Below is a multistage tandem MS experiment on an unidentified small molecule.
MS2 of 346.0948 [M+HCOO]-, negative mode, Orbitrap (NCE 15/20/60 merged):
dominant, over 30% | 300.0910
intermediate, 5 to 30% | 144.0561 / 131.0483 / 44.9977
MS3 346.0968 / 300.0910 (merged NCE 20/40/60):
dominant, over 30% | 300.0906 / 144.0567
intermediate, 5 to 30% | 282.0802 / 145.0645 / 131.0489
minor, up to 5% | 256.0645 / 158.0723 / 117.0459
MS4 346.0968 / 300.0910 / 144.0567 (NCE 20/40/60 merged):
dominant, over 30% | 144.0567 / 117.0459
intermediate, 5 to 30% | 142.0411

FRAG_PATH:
C17H17ClN3O3-, minus CH2O2 gives C16H15ClN3O-, minus C8H9ClO gives C8H6N3-
Formula	C16H16ClN3O
Smiles	c1cccc2c1nc(NCCO)n2Cc1cccc(Cl)c1
